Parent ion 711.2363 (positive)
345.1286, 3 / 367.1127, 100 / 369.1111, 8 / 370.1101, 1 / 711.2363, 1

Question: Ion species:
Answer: [2M+Na]+
Question: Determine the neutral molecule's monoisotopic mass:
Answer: 344.1228
Question: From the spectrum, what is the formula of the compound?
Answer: C15H24N2O3S2
Question: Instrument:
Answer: Bruker timsTOF Pro 2
Question: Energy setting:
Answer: stepped 20/40/60 eV
Question: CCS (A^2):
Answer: 249.9
